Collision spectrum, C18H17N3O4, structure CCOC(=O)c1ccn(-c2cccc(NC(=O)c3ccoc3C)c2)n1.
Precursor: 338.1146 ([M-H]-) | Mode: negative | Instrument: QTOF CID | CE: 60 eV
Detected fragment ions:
#1 Ion at 230.0946, int. 0.148
#2 Ion at 209.0715, int. 0.041
#3 Ion at 194.0721, int. 0.023
#4 Ion at 184.0495, int. 0.026
#5 Ion at 181.0789, int. 0.025
#6 Ion at 158.0714, int. 0.086
#7 Ion at 157.0652, int. 0.048
#8 Ion at 157.0406, int. 0.226
#9 Ion at 156.0566, int. 0.289
#10 Ion at 139.0516, int. 0.448
#11 Ion at 131.0616, int. 1.000
#12 Ion at 130.0612, int. 0.060
#13 Ion at 130.0536, int. 0.278
#14 Ion at 117.0482, int. 0.087
#15 Ion at 111.0203, int. 0.824
#16 Ion at 107.0617, int. 0.274
#17 Ion at 91.0303, int. 0.047
#18 Ion at 90.0350, int. 0.079
#19 Ion at 81.0350, int. 0.156
#20 Ion at 67.0315, int. 0.045
